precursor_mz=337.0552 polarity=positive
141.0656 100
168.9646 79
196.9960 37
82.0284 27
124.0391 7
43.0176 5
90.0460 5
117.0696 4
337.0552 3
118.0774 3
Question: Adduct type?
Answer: [M+H]+
Question: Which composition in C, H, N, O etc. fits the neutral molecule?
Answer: C15H17BrN2O2
Question: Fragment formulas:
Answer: 196.9960 C9H10Br+, 141.0656 C6H9N2O2+, 82.0284 C4H4NO+
Question: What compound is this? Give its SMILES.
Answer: Cc1noc(C)c1C(=O)NC(C)(C)c1ccccc1Br
Question: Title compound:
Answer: N-[2-(2-bromophenyl)propan-2-yl]-3,5-dimethyl-1,2-oxazole-4-carboxamide
Question: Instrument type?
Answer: Orbitrap ID-X
Question: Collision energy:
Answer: stepped or merged NCE 15/20/60
